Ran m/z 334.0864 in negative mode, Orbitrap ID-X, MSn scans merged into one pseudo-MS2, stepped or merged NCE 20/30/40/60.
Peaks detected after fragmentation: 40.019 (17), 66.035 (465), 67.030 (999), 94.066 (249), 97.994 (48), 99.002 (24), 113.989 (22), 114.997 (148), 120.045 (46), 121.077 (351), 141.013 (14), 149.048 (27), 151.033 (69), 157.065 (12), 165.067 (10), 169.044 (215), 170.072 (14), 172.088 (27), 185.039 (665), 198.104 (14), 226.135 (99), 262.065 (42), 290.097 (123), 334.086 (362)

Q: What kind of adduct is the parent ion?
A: [M-H]-
Q: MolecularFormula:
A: C15H17N3O4S
Q: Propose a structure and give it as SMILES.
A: CN(c1ccc(C(=O)O)cc1)S(=O)(=O)c1ccnn1C1CCC1
